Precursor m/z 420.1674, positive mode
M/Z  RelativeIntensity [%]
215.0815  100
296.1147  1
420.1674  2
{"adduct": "[M+H]+", "neutral_mass": "419.1594", "candidate_formulas": "C12H30N5O7PS (-0.6 ppm), C13H30ClN5O6S (-1.0 ppm), C22H21N5O4 (+1.8 ppm), C12H27F2N7O3S2 (+3.9 ppm); 71 CHNOPSFCl formulas within 5 ppm", "formula": "C22H21N5O4", "fragments": "215.0815 C12H11N2O2+", "smiles": "CC(C)c1nc(-c2ccc(C(=O)NCc3noc(COc4ccccc4)n3)cc2)no1", "name": "N-{[5-(PHENOXYMETHYL)-1,2,4-OXADIAZOL-3-YL]METHYL}-4-[5-(PROPAN-2-YL)-1,2,4-OXADIAZOL-3-YL]BENZAMIDE", "instrument": "Orbitrap ID-X", "collision_energy": "NCE 20"}
